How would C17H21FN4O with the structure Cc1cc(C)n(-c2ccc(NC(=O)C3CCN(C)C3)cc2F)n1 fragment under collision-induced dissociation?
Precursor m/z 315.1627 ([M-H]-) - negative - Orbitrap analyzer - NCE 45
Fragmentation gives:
Major (>30%): 204.0935 / 315.1621. Moderate (5-30%): 143.0608 / 184.0873 / 189.0701 / 258.1040. Minor (<5%): 269.1400.
